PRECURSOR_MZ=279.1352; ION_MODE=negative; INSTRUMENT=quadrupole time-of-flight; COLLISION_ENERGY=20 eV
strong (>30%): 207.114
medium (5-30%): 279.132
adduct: [M-H]-
fragments: 207.114 C11H15N2O2-
formula: C14H20N2O4
groups: carboxylic acid; amide
smiles: Cn1cccc1C(=O)N(CCC(=O)O)C1CCOCC1
name: 3-[1-(1-methyl-1H-pyrrol-2-yl)-N-(oxan-4-yl)formamido]propanoic acid
